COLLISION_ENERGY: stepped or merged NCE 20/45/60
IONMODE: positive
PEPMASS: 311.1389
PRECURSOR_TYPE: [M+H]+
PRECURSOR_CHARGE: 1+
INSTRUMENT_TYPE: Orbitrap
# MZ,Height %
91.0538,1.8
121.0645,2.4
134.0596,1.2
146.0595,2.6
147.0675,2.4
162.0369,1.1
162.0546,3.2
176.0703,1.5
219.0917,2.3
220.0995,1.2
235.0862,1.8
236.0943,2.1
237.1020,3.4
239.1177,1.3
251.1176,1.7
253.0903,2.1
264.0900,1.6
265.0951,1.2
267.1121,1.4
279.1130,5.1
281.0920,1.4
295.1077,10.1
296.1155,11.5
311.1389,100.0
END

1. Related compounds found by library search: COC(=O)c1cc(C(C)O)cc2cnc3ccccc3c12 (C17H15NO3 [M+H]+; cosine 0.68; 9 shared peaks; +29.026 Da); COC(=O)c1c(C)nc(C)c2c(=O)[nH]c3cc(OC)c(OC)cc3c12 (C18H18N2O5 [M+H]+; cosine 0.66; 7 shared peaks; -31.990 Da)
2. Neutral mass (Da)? 310.1317
3. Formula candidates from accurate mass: C18H18N2O3 (-0.4 ppm), C14H22F3O2P (+2.2 ppm), C13H19ClN6O (+2.4 ppm); 20 CHNOPSFCl formulas within 5 ppm
4. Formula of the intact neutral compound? C18H18N2O3
5. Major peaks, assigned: 296.1155 C17H16N2O3+, 295.1077 C17H15N2O3+, 279.1130 C17H15N2O2+, 237.1020 C15H13N2O+
6. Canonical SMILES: COc1ccccc1-c1c(-c2ccc(OC)cc2O)n[nH]c1C
7. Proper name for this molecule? 5-methoxy-2-[4-(2-methoxyphenyl)-5-methyl-1H-pyrazol-3-yl]phenol
